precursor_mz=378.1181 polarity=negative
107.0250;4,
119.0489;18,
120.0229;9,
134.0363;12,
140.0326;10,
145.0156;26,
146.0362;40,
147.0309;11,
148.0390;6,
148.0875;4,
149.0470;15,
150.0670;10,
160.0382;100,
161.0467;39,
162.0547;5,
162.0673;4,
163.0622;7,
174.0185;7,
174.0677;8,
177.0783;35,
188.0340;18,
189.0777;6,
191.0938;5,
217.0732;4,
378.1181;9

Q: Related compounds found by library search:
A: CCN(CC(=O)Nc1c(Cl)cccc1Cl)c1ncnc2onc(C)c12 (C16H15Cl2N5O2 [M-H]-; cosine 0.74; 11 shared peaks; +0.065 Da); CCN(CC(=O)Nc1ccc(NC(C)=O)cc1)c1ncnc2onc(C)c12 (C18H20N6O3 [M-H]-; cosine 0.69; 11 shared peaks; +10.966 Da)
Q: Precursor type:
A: [M-H]-
Q: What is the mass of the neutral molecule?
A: 379.1256
Q: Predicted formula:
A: C17H16F3N5O2
Q: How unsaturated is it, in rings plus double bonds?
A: 11
Q: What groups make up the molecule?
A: amide; benzene ring; pyrimidine; trifluoromethyl
Q: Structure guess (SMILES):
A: CCN(CC(=O)Nc1ccccc1C(F)(F)F)c1ncnc2onc(C)c12
Q: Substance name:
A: 2-[ethyl({3-methyl-[1,2]oxazolo[5,4-d]pyrimidin-4-yl})amino]-N-[2-(trifluoromethyl)phenyl]acetamide
Q: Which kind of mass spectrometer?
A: Bruker timsTOF Pro 2
Q: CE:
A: 40 eV
Q: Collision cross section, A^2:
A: 180.1
